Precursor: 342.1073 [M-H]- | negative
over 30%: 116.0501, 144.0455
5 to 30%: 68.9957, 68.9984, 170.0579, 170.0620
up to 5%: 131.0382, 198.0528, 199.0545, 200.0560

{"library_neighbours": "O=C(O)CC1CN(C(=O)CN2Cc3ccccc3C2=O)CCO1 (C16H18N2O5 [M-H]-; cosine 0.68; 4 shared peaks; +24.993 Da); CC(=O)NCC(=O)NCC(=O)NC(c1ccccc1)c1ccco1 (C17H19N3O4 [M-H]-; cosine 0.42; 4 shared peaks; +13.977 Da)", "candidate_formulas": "C15H16F3N3O3 (+0.6 ppm), C19H19FNO2P (+2.4 ppm), C10H20ClF2N7S (-3.4 ppm), C8H13F4N9O2 (+5.1 ppm); 72 CHNOPSFCl formulas within 10 ppm", "formula": "C15H16F3N3O3", "groups": "alcohol, urea, benzene ring, pyridine, trifluoromethyl", "smiles": "CN(CC(O)C(F)(F)F)C(=O)NCc1cc(=O)[nH]c2ccccc12", "instrument": "Bruker timsTOF Pro 2", "collision_energy": "60 eV", "ccs": "174.9"}
